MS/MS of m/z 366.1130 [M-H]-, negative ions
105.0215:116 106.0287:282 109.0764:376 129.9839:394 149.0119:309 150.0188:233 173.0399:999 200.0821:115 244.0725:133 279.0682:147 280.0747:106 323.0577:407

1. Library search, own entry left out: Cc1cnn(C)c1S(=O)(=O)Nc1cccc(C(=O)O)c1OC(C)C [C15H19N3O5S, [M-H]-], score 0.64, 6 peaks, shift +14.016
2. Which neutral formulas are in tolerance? C16H21N3O5S (+0.2 ppm), C12H25F3NO4PS (+2.4 ppm), C13H23Cl2N5O3 (+6.8 ppm); 100 CHNOPSFCl formulas within 10 ppm
3. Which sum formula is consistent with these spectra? C16H21N3O5S
4. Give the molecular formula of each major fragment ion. 323.0577 C13H13N3O5S-; 149.0119 C7H3NO3-; 129.9839 C3H2N2O2S-; 109.0764 C6H9N2-; 106.0287 C6H4NO-
5. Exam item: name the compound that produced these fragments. 3-[1-(propan-2-yl)-1H-pyrazole-4-sulfonamido]-4-(propan-2-yloxy)benzoic acid
6. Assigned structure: CC(C)Oc1ccc(C(=O)O)cc1NS(=O)(=O)c1cnn(C(C)C)c1
7. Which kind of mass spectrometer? Bruker timsTOF Pro 2
8. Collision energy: 40 eV
9. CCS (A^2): 196.1
